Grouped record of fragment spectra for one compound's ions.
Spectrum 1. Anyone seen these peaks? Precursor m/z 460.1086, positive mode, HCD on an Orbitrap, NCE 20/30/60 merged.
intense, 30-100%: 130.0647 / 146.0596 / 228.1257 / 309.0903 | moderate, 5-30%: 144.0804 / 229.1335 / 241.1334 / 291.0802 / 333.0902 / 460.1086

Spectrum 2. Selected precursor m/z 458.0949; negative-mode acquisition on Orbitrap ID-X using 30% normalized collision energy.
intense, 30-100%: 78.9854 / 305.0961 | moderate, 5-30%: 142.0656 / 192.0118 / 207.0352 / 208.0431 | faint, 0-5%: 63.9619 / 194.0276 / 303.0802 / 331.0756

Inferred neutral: 459.1013 from 460.1086 as [M+H]+; 459.1022 from 458.0949 as [M-H]-
Formula: C22H22ClN3O4S
Fragments: from the [M-H]- precursor, 305.0961 C15H17N2O3S-, 303.0802 C15H15N2O3S-, 208.0431 C10H10NO2S-, 192.0118 C9H6NO2S-, 78.9854 CH3O2S-
Smiles: O=C(CS(=O)(=O)c1cn(CC(=O)N2CCCC2)c2ccccc12)Nc1cccc(Cl)c1
